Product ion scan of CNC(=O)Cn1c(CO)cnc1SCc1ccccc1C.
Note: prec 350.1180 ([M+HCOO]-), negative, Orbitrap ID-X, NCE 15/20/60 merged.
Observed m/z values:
peak_list <- data.frame(mass_to_charge = c(44.998, 57.975, 111.002, 136.051, 137.042, 138.996, 166.061, 170.038, 182.038, 198.033, 200.049, 304.111),
  RelativeIntensity = c(287, 97, 40, 36, 401, 100, 149, 158, 102, 74, 601, 999),
  ion = c(NA, NA, "C4H3N2S-", "C6H6N3O-", "C8H9S-", "C5H3N2OS-", "C7H8N3O2-", "C6H8N3OS-", "C7H8N3OS-", "C7H8N3O2S-", "C7H10N3O2S-", "C15H18N3O2S-"))
